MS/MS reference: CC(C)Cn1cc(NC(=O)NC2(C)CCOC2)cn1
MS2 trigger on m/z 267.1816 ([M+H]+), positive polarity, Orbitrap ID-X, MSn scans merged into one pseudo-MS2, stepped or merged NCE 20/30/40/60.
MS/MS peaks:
41.0385;5,43.0178;8,55.0290;35,56.0131;2,
57.0698;63,82.0398;6,84.0554;4,85.0647;15,
102.0913;20,110.0348;88,127.0613;5,140.1182;4,
166.0975;98,183.1241;9,211.1192;3,267.1817;100
